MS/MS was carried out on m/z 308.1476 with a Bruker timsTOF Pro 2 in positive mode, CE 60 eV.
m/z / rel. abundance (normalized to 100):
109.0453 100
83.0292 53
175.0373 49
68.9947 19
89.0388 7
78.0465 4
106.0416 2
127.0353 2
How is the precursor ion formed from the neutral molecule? [M+H]+. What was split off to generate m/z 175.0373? C6H15NO2. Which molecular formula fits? C14H20F3NO3. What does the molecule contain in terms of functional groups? alcohol, tertiary amine, benzene ring, trifluoromethyl. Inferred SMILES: OC(C)CN(Cc1cccc(OC(F)(F)F)c1)C(C)CO.
